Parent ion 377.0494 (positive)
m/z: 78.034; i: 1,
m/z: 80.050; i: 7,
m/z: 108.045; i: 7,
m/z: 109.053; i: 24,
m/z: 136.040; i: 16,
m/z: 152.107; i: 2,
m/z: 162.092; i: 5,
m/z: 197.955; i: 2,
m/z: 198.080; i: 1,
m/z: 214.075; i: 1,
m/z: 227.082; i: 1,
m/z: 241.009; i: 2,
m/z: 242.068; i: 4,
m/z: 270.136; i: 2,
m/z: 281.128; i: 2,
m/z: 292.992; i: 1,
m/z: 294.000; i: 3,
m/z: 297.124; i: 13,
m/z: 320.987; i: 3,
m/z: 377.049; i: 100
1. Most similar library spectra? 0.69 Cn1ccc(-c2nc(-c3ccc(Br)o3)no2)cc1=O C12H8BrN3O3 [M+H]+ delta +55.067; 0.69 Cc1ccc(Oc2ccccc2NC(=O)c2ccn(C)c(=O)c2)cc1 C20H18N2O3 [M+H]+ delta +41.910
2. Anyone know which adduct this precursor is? [M+H]+
3. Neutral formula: C17H17BrN2O3
4. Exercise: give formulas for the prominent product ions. 297.124 C17H17N2O3+; 136.040 C7H6NO2+; 109.053 C6H7NO+; 108.045 C6H6NO+; 80.050 C5H6N+
5. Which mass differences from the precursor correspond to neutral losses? BrH (hydrogen bromide) to 297.124
6. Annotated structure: Cn1ccc(C(=O)N2CC(C)(C)Oc3cc(Br)ccc32)cc1=O
7. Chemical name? 4-(7-bromo-2,2-dimethyl-3,4-dihydro-2H-1,4-benzoxazine-4-carbonyl)-1-methyl-1,2-dihydropyridin-2-one
8. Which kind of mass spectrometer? Bruker timsTOF Pro 2
9. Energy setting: stepped 20/40/60 eV
10. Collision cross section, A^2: 182.4
